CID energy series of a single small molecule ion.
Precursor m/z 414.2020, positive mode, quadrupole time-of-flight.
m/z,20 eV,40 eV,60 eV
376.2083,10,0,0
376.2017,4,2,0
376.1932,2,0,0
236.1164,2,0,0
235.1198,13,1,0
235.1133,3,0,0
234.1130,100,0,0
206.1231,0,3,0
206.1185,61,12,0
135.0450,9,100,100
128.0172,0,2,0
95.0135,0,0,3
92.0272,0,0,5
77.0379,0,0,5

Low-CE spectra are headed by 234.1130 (C13H16NO3+); high-CE spectra are headed by 135.0450 (C8H7O2+).
adduct: [M+H]+
fragments: 234.1130 C13H16NO3+, 206.1185 C12H16NO2+, 135.0450 C8H7O2+
formula: C22H27N3O5
smiles: COc1ccccc1C(=O)NC(C(=O)N1CCN(C(=O)c2ccco2)CC1)C(C)C
name: N-{1-[4-(furan-2-carbonyl)piperazin-1-yl]-3-methyl-1-oxobutan-2-yl}-2-methoxybenzamide
